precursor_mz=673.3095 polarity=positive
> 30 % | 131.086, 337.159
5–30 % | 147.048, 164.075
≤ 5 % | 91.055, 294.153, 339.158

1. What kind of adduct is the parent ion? [2M+H]+
2. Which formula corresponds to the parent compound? C17H24N2O3S
3. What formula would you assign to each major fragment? 164.075 C6H14NO2S+, 147.048 C6H11O2S+, 131.086 C10H11+
4. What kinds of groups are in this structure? sulfone; urea; benzene ring
5. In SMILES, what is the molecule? O=C(NCc1ccc2c(c1)CCC2)NCC1CCS(=O)(=O)CC1
6. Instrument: Bruker timsTOF Pro 2
7. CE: 20/40/60 eV combined
8. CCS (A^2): 251.6
